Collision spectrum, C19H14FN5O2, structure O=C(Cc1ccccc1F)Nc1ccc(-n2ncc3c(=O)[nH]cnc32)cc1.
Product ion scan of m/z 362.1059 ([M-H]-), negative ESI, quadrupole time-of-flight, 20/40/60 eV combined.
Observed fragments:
strong at m/z 252.053 362.107.
medium at m/z 155.049 182.037 225.066 292.090.
weak at m/z 92.001 109.046 226.074 342.100.
Ion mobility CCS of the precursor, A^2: 191.5
